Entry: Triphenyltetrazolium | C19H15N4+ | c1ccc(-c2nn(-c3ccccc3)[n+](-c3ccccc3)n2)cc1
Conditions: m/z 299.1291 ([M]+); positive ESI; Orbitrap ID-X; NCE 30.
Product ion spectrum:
Peak m/z   norm. int.
53.0383    7
77.0381    100
91.0411    5
95.0487    88
105.0443   54
194.0836   6
299.1294   17
